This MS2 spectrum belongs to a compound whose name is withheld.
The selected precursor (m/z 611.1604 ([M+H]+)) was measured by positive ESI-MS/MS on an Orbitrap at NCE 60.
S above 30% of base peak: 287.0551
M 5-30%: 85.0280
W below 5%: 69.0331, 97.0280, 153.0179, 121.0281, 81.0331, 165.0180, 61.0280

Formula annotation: C27H30O16
Substructures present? phenol, alcohol, glycoside, benzene ring
Known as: Kaempferol 3,7-diglucoside
Annotated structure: O=c1c(OC2OC(CO)C(O)C(O)C2O)c(-c2ccc(O)cc2)oc2cc(OC3OC(CO)C(O)C(O)C3O)cc(O)c12
Taxonomic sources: Vicia faba, Trigonella foenum-graecum and others
